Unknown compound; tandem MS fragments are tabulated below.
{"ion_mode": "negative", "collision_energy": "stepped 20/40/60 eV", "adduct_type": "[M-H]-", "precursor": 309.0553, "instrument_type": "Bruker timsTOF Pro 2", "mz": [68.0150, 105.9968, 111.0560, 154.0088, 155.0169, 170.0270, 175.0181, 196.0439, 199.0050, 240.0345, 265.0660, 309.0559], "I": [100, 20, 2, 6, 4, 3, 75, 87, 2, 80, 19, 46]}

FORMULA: C13H14N2O5S
NAME: 2-methyl-5-{[1-(1,2-oxazol-3-yl)ethyl]sulfamoyl}benzoic acid
SMILES: Cc1ccc(S(=O)(=O)NC(C)c2ccon2)cc1C(=O)O
